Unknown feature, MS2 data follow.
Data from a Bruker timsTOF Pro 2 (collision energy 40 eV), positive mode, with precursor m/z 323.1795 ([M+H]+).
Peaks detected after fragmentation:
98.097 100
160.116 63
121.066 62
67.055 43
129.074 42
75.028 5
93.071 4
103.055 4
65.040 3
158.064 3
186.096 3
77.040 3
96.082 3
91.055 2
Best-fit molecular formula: C17H26N2O2S. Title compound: 3-[3-(ethylsulfanyl)cyclopentyl]-1-[2-(4-hydroxyphenyl)ethyl]-3-methylurea. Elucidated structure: N(C)(C(=O)NCCc1ccc(O)cc1)C1CCC(SCC)C1.
